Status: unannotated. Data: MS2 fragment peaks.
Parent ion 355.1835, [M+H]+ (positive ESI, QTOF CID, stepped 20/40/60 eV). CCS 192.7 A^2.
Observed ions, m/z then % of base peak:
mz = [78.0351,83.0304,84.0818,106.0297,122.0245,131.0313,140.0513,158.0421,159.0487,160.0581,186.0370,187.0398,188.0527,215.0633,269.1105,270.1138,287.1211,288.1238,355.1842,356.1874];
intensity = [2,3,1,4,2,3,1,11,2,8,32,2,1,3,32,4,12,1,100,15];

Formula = C18H24F2N2O3
Smiles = O=C(c1ccnc(OCC(F)F)c1)N1CCC(OC2CCCC2)CC1
